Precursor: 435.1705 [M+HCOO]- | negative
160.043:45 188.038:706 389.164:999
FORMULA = C19H26N4O3S
PRECURSOR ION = C20H27N4O5S-
GROUPS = sulfone; urea; benzene ring; pyrazole
SMILES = Cc1cn(C(C)c2ccccc2)nc1NC(=O)NCC1CCS(=O)(=O)CC1
NAME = 1-[(1,1-dioxo-1lambda6-thian-4-yl)methyl]-3-[4-methyl-1-(1-phenylethyl)-1H-pyrazol-3-yl]urea
INSTRUMENT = Bruker timsTOF Pro 2
COLLISION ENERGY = 20 eV
CCS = 215.6
